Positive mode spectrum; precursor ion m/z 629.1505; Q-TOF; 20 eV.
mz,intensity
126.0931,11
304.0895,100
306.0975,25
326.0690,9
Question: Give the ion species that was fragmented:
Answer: [2M+Na]+
Question: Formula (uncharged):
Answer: C15H11F2N3O2
